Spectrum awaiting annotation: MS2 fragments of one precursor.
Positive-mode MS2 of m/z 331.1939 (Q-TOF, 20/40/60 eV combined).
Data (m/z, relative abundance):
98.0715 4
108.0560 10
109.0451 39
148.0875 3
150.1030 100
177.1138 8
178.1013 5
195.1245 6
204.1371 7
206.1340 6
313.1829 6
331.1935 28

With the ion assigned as [M+H]+, the free molecule has mass 331.1939 - 1.0073 = 330.1866.
With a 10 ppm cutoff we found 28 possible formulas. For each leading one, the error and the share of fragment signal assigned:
C15H24F2N4O2 -0.3 ppm, 94%
C18H23FN4O +3.1 ppm, 97%
C15H27FN4OS -7.1 ppm, 97%
C11H20F2N10 +7.8 ppm, 91%
C13H26N6O2S +8.6 ppm, 77%
Parsimony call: C18H23FN4O (+3.1 ppm, RDBE 9) beats C15H27FN4OS, which covers the fragments equally but needs more heteroatom kinds.
Product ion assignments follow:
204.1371 C13H18NO+, loss of C5H6FN3
177.1138 C9H13N4+, loss of C9H11FO
150.1030 C8H12N3+, loss of C10H12FNO
109.0451 C7H6F+, loss of C11H18N4O; fluorobenzyl
108.0560 C5H6N3+, loss of C13H18FNO
We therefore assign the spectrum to CC(Cc1ccccc1F)NC1CCCN(c2ccn(C)n2)C1=O, a compound of formula C18H23FN4O.
